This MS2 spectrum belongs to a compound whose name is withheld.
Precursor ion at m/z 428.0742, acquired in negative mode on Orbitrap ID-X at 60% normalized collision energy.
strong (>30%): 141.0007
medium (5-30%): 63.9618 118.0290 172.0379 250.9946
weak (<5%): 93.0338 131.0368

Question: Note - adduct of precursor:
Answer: [M-H]-
Question: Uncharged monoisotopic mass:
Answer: 429.0817
Question: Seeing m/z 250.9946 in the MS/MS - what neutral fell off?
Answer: C10H11NO2
Question: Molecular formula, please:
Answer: C20H19N3O4S2
Question: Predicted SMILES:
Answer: CCOc1ccc(NC(=O)CSc2ccc(S(=O)(=O)c3ccccc3)nn2)cc1
Question: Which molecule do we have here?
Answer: 2-{[6-(BENZENESULFONYL)PYRIDAZIN-3-YL]SULFANYL}-N-(4-ETHOXYPHENYL)ACETAMIDE
